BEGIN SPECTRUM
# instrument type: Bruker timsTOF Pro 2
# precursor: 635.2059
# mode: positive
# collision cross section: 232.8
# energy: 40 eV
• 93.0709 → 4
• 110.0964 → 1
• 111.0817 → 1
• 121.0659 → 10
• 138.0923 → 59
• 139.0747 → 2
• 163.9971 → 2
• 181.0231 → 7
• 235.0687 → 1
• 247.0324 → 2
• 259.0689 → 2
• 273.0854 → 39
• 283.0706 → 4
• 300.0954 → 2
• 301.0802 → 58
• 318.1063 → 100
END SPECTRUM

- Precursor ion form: [2M+H]+
- Which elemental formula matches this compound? C13H14F3N3O3
- Key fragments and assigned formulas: 318.1063 C13H15F3N3O3+
- Note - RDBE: 7
- Structure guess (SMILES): O=C1CCC(NC(=O)c2ncoc2C(F)(F)F)C(C2CC2)N1
